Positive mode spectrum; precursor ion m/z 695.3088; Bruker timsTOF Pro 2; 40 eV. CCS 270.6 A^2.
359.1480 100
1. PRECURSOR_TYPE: [2M+Na]+
2. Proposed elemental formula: C19H20N4O2
3. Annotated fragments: 359.1480 C19H20N4NaO2+
